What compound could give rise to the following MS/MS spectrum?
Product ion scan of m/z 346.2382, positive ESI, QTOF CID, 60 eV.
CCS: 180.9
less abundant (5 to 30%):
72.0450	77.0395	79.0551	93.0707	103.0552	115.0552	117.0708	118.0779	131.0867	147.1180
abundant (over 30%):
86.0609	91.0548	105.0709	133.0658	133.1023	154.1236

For [M+H]+ the neutral molecule weighs 346.2382 - 1.0073 = 345.2309.
Entry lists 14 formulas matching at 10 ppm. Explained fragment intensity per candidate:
C21H31NO3 +1.5 ppm, 97%
C14H28FN7O2 +6.0 ppm, 74%
C16H29F2N5O -9.0 ppm, 74%
C17H27N7O +9.3 ppm, 97%
C17H27N7O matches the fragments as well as C21H31NO3; still, the formula is C21H31NO3 (+1.5 ppm, RDBE 7).
Top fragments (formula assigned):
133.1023 C10H13+, loss of C11H19NO3
133.0658 C9H9O+, loss of C12H23NO2
105.0709 C8H9+, loss of C13H23NO3
91.0548 C7H7+, loss of C14H25NO3; benzyl/tropylium
86.0609 C4H8NO+, loss of C17H24O2
Our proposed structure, C1OCCN(C(=O)CCc2ccc(C(C)C)cc2)C1C1CCCC1O, matches the formula C21H31NO3.
